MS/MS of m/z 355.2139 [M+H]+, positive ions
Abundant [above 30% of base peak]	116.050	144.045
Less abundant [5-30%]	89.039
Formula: C20H26N4O2
Precursor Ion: C20H27N4O2+
Smiles: O=C(NC1CCCCC1)N1CCN(C(=O)c2ccc3[nH]ccc3c2)CC1
Instrument: Bruker timsTOF Pro 2
Collision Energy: 60 eV
Ccs: 190.9
